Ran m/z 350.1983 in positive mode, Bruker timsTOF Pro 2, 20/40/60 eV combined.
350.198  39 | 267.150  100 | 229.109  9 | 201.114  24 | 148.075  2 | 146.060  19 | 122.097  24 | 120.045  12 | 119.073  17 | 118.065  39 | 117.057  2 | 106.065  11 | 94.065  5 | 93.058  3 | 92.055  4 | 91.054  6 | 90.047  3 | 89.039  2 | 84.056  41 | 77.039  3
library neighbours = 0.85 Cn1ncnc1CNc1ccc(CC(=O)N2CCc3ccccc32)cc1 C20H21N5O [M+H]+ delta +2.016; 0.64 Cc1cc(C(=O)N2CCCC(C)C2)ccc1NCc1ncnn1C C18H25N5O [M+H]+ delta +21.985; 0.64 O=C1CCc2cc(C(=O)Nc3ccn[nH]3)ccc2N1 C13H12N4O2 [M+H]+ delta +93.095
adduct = [M+H]+
formula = C20H23N5O
diagnostic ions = 91.054 = benzyl/tropylium
rdbe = 12
smiles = CCN(C(=O)Cc1ccc(NCc2ncnn2C)cc1)c1ccccc1
